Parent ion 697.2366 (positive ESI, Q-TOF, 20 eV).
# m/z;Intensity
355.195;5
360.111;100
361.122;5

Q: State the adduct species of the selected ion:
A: [2M+Na]+
Q: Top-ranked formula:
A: C19H16FN3O2
